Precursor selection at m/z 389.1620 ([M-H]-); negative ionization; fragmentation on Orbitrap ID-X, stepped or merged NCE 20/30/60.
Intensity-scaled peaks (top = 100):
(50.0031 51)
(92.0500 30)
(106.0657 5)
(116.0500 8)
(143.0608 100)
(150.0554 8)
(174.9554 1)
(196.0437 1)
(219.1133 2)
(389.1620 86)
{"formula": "C22H22N4O3", "smiles": "Cc1c(NC(=O)c2cnn(-c3ccccc3)c2)cccc1C(=O)N1CCOCC1"}
